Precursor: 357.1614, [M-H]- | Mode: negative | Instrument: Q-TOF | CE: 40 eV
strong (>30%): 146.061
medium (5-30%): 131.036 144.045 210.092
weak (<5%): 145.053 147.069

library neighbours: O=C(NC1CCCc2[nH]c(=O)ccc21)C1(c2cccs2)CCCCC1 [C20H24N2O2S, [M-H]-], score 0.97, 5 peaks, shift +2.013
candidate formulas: C23H22N2O2 (+1.5 ppm), C19H28ClFO3 (-6.8 ppm), C14H30O8S (+7.1 ppm); 66 CHNOPSFCl formulas within 10 ppm
formula: C23H22N2O2
precursor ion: C23H21N2O2-
smiles: Cc1cccc(-c2cccc(C(=O)NC3CCCc4[nH]c(=O)ccc43)c2)c1
